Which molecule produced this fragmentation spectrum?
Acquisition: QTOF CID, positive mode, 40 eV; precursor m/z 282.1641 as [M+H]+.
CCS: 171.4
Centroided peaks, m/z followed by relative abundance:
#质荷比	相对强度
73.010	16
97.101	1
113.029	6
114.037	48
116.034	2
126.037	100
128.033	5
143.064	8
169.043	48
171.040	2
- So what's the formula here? C14H23N3OS
- Proposed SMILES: CCCC1(CNC(=O)NCCc2ncc(C)s2)CC1
